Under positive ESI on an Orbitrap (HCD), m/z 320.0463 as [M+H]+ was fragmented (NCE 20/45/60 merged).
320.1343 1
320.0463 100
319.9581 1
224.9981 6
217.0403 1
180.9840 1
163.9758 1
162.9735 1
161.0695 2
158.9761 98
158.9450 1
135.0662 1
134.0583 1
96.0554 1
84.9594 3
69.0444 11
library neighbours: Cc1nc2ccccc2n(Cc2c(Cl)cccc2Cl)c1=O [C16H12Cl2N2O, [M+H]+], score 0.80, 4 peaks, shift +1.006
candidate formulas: C14H11Cl2N5 (-0.4 ppm), C10H14N3O5PS (-0.5 ppm), C11H11ClF5NO2 (-2.6 ppm); 40 CHNOPSFCl formulas within 5 ppm
formula: C14H11Cl2N5
fragments: 158.9761 C7H5Cl2+, 69.0444 C3H5N2+
rdbe: 11
smiles: Clc1ccc(CNc2cc(-n3ccnc3)ncn2)c(Cl)c1
